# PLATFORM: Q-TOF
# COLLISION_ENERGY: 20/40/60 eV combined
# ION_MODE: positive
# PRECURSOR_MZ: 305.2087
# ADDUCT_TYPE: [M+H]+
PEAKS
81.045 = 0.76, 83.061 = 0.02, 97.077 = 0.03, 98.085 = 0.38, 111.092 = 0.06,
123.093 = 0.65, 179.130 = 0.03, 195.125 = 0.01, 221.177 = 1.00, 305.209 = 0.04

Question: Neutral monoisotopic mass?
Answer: 304.2012
Question: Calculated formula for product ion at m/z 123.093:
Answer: C7H11N2+
Question: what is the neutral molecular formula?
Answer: C15H24N6O
Question: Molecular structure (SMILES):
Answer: Cc1noc(C2CN(Cc3ccnn3C(C)C)CCN2C)n1
